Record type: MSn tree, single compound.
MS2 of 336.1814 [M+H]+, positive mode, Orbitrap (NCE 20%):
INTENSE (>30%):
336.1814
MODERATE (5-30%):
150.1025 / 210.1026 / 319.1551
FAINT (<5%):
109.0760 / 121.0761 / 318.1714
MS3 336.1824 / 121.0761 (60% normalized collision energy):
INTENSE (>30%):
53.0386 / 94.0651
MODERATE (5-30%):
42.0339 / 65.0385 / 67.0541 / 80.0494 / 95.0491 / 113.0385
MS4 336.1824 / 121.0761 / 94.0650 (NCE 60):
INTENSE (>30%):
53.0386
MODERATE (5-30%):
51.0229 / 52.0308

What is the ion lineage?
C19H22N5O+, minus C12H13N3O gives C7H9N2+, minus CHN gives C6H8N+
Predicted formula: C19H21N5O. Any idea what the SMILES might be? Cc1cc(C(=O)N2CC(N)C(c3cn(C)cn3)C2)nc2ccccc12.
